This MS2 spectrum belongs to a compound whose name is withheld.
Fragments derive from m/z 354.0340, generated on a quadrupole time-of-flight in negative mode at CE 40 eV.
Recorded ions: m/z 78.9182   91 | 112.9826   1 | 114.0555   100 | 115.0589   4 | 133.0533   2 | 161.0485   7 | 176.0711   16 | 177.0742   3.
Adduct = [M-H]-
Neutral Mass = 355.0419
Fragments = 176.0711 C10H10NO2-; 114.0555 C5H8NO2-; 78.9182 Br-
Diagnostic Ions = 78.9182 = bromide
Formula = C15H18BrNO4
Smiles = COc1ccc(CCC(=O)N2CCC(C(=O)O)C2)cc1Br
